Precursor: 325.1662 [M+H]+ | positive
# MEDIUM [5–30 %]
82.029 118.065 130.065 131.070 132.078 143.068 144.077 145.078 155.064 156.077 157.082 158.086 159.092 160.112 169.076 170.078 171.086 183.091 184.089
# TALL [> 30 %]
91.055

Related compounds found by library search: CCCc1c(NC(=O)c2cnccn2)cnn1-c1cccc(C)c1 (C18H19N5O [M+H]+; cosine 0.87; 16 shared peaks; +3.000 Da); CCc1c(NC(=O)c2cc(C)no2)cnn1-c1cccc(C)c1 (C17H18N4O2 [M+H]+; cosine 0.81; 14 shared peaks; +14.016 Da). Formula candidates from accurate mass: C18H20N4O2 (+0.9 ppm), C16H25N2O3P (-4.2 ppm), C17H25ClN2O2 (-4.7 ppm), C13H26FN2O4P (-7.7 ppm); 34 CHNOPSFCl formulas within 10 ppm. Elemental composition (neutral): C18H20N4O2. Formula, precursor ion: C18H21N4O2+. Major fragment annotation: 184.089 C11H10N3+; 183.091 C12H11N2+; 169.076 C11H9N2+; 91.055 C7H7+; 82.029 C4H4NO+. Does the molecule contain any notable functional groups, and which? amide, benzene ring, pyrazole. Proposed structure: CCCc1c(NC(=O)c2cc(C)no2)cnn1-c1cccc(C)c1. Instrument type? Bruker timsTOF Pro 2. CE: 60 eV. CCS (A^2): 184.3.
